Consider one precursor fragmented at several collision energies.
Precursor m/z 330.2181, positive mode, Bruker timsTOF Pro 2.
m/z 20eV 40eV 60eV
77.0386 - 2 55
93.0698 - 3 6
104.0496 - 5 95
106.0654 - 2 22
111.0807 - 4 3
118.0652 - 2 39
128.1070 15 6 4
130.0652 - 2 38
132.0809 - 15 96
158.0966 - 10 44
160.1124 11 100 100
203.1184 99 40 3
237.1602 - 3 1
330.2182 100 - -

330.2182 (C19H28N3O2+) rules the low-energy spectrum, and 160.1124 (C11H14N+) rules the high-energy one.
1. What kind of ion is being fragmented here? [M+H]+
2. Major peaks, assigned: 203.1184 C12H15N2O+; 160.1124 C11H14N+; 158.0966 C11H12N+; 132.0809 C9H10N+; 130.0652 C9H8N+; 128.1070 C7H14NO+; 118.0652 C8H8N+; 106.0654 C7H8N+
3. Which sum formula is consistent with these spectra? C19H27N3O2
4. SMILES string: O=C(NC1CCCN(c2ccccc2)C1)N1CCC2(CCOC2)C1
5. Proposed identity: N-(1-phenylpiperidin-3-yl)-2-oxa-7-azaspiro[4.4]nonane-7-carboxamide
